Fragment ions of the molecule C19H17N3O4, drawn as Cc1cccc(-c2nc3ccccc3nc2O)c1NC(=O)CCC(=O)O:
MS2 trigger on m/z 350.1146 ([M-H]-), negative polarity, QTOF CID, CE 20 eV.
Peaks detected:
232.0879 = 22 <C15H10N3->
250.0987 = 100 <C15H12N3O->
306.1241 = 7 <C18H16N3O2->
332.1037 = 8 <C19H14N3O3->
350.1144 = 37 <C19H16N3O4->
